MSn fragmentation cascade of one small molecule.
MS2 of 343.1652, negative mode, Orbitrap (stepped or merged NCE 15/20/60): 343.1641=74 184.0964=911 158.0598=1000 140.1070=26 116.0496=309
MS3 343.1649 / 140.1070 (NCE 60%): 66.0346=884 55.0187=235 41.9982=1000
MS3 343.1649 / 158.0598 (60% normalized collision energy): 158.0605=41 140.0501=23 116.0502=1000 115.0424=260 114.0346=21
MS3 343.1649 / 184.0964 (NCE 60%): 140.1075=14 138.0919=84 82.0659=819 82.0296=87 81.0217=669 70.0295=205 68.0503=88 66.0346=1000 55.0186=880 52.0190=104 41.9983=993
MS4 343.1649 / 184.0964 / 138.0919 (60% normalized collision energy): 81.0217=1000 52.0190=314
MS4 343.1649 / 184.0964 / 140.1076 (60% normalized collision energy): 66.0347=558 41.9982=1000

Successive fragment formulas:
C19H23N2O4-, minus C11H9NO3 gives C8H14NO-
Precursor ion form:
[M-H]-
Which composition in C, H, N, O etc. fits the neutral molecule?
C19H24N2O4
What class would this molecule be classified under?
Amino acids, peptides, and analogues
Any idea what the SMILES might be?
CC(=O)c1cn(CCC(=O)NC(CC(C)C)C(=O)O)c2ccccc12
